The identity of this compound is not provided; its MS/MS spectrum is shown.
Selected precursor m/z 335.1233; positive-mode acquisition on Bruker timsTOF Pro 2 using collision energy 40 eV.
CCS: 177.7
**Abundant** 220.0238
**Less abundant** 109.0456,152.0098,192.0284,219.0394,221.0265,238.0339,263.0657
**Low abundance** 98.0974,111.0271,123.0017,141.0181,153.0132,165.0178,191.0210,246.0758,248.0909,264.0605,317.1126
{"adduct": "[M+H]+", "formula": "C17H19FN2O2S", "smiles": "CC1(C)CN(C(=O)c2csc(Cc3ccccc3F)n2)CCO1"}
